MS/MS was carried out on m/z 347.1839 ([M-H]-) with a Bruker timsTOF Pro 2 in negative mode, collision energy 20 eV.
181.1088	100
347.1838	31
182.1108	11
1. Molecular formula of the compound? C16H24N6O3
2. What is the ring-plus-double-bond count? 8
3. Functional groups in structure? amide; morpholine
4. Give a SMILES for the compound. CCc1n[nH]c(C2CN(C(=O)CCCc3nc(CC)no3)CCO2)n1
